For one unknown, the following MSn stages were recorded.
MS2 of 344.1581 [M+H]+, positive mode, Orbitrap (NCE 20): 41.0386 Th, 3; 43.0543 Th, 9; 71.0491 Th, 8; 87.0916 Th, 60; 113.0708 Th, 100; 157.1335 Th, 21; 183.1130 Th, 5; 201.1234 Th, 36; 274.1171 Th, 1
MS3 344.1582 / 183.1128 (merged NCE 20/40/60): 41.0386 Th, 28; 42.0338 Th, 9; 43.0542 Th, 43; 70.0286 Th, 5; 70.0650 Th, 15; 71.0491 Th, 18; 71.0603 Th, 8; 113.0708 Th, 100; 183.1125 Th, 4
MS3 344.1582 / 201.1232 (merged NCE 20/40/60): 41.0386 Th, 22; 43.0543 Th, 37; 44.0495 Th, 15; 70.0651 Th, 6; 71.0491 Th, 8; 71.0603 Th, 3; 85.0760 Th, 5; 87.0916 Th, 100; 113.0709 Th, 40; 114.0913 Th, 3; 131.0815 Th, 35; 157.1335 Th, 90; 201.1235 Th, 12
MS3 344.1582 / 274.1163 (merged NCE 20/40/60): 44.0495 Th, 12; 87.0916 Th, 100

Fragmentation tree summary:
C16H21F3N3O2+, minus C7H6F3N gives C9H15N2O2+
C16H21F3N3O2+, minus C4H6O gives C12H15F3N3O+
1. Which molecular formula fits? C16H20F3N3O2
2. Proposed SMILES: CC(C)C(=O)N1CCN(C(=O)Nc2ccccc2C(F)(F)F)CC1
